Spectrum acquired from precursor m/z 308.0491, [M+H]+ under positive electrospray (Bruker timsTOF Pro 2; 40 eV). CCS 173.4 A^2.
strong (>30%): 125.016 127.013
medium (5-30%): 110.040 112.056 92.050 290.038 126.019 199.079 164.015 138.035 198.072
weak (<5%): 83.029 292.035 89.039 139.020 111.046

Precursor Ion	C15H12ClFNO3+
Fragments	125.016 C7H6Cl+, 112.056 C6H7FN+, 110.040 C6H5FN+
Formula	C15H11ClFNO3
Rdbe	10
Smiles	O=C(Cc1cccc(Cl)c1)Nc1ccc(F)c(C(=O)O)c1
Name	5-[2-(3-chlorophenyl)acetamido]-2-fluorobenzoic acid
